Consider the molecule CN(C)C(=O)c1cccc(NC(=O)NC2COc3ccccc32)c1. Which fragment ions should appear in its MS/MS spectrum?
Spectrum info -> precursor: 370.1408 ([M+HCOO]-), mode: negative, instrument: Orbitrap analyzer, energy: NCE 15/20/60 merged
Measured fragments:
41.9979 263 CNO-
44.9976 114
92.0498 43 C6H6N-
93.0338 44 C6H5O-
134.0602 28 C8H8NO-
135.0919 61 C8H11N2-
163.0865 543 C9H11N2O-
188.0817 32 C10H10N3O-
281.1280 999 C17H17N2O2-
324.1339 534 C18H18N3O3-
